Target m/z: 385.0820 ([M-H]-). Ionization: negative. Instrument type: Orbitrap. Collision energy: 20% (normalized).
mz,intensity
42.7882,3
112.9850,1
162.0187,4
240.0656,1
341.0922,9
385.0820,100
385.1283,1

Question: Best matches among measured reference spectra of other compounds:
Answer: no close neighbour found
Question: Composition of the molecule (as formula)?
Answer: C22H14N2O5
Question: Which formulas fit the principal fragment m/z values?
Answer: 341.0922 C21H13N2O3-; 162.0187 C8H4NO3-
Question: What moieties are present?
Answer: carboxylic acid; amide; imide; benzene ring
Question: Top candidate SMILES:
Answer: O=C(O)c1cccc(NC(=O)c2ccc3c(c2)C(=O)N(c2ccccc2)C3=O)c1
